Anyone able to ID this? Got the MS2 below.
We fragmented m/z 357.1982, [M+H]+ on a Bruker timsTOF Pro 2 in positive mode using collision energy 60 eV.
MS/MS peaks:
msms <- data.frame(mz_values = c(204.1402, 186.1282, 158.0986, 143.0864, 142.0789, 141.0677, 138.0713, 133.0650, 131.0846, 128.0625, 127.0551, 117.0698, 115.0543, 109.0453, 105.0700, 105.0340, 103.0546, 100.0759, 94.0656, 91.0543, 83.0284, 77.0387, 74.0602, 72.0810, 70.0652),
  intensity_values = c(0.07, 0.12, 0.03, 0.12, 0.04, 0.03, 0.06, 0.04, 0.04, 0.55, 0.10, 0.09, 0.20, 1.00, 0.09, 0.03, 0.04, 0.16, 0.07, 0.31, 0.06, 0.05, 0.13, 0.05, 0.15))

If [M+H]+ is correct, the neutral compound is 357.1982 - 1.0073 = 356.1909 Da.
Of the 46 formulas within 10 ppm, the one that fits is C21H25FN2O2 (+2.6 ppm, RDBE 10).
Annotated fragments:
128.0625 C10H8+, loss of C11H18FN2O2
115.0543 C9H7+, loss of C12H19FN2O2
109.0453 C7H6F+, loss of C14H20N2O2; fluorobenzyl
100.0759 C5H10NO+, loss of C16H16FNO
91.0543 C7H7+, loss of C14H19FN2O2; benzyl/tropylium
74.0602 C3H8NO+, loss of C18H18FNO
70.0652 C4H8N+, loss of C17H18FNO2
Substructure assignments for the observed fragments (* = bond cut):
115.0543 *CCC(*)c1ccccc1
109.0453 *Cc1ccccc1F
74.0602 *CNC(=O)C*
So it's O=C(CN1CCC(c2ccccc2)C(CO)C1)NCc1ccccc1F, which fits C21H25FN2O2.
